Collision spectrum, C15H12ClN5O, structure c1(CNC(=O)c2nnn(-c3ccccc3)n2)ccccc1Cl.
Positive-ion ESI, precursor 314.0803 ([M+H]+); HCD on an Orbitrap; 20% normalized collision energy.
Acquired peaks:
mz = 92.0493 intensity = 761, mz = 93.0572 intensity = 300, mz = 94.0650 intensity = 64, mz = 119.0602 intensity = 88, mz = 120.0442 intensity = 34, mz = 125.0151 intensity = 1000 label = C7H6Cl+, mz = 138.0105 intensity = 32 label = C7H5ClN+, mz = 150.0103 intensity = 29 label = C8H5ClN+, mz = 180.0210 intensity = 403, mz = 181.0288 intensity = 124, mz = 229.0527 intensity = 194, mz = 234.0790 intensity = 41, mz = 241.0526 intensity = 290, mz = 250.0973 intensity = 50, mz = 251.1053 intensity = 343, mz = 257.0477 intensity = 46, mz = 258.0791 intensity = 61, mz = 269.0477 intensity = 80, mz = 286.0744 intensity = 44, mz = 314.0800 intensity = 68 label = C15H13ClN5O+
